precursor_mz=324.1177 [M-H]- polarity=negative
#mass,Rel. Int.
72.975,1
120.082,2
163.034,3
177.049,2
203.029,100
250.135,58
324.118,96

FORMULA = C18H19N3OS
FRAGMENTS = 203.029 C10H7N2OS-
RDBE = 11
GROUPS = amide, thioether, benzene ring, imidazole
SMILES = Cc1ccc2nc(SCC(=O)Nc3ccc(C)c(C)c3)[nH]c2c1
INSTRUMENT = Orbitrap ID-X
COLLISION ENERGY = NCE 20
